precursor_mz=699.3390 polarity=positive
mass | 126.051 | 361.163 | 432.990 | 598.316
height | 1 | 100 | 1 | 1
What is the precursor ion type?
[2M+Na]+
Neutral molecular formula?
C19H22N4O2
Instrument:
Bruker timsTOF Pro 2
Which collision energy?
40 eV
Collision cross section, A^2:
260.1
